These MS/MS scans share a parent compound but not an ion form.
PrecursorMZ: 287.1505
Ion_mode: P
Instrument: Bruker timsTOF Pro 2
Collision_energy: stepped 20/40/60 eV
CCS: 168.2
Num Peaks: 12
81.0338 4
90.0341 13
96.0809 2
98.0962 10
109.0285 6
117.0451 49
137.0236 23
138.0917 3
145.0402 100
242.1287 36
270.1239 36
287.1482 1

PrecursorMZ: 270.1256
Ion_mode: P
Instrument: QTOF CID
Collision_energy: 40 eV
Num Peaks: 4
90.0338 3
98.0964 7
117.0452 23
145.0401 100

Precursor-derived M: 286.1432 from 287.1505 as [M+H]+; 286.1449 from 270.1256 as [M+H-NH3]+.
Anyone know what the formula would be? C15H18N4O2. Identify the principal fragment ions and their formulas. from the [M+H]+ precursor, 270.1239 C15H16N3O2+; 242.1287 C14H16N3O+; 145.0402 C8H5N2O+; 117.0451 C7H5N2+; 98.0962 C6H12N+. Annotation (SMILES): CC1CCN(C(=O)c2cc3cccnc3[nH]2)C(C(N)=O)C1.
